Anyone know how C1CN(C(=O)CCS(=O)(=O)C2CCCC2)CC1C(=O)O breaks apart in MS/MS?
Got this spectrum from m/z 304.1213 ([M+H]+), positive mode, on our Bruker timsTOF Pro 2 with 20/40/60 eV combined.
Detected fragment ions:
70.0664 52 <C4H8N+>; 98.0612 240 <C5H8NO+>; 102.9855 144 <C3H3O2S+>; 110.0611 40 <C6H8NO+>; 114.0557 34 <C5H8NO2+>; 116.0716 402 <C5H10NO2+>; 120.9964 308 <C3H5O3S+>; 142.0508 122 <C6H8NO3+>; 152.0716 123 <C8H10NO2+>; 170.0821 671 <C8H12NO3+>; 189.0581 44 <C8H13O3S+>; 218.0491 464 <C8H12NO4S+>; 236.0598 154 <C8H14NO5S+>; 286.1107 25 <C13H20NO4S+>; 304.1221 999 <C13H22NO5S+>
Ion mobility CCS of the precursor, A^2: 170.0
